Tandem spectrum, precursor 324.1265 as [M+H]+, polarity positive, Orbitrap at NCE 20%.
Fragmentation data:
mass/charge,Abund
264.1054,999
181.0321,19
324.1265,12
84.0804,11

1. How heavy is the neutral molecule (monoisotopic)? 323.1191
2. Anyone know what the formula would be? C16H21NO4S
3. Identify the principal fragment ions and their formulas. 264.1054 C14H18NO2S+
4. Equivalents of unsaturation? 7
5. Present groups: carboxylic acid, sulfonamide, benzene ring, piperidine
6. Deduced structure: O=C(O)CC1CCCCN1S(=O)(=O)c1ccc2c(c1)CCC2
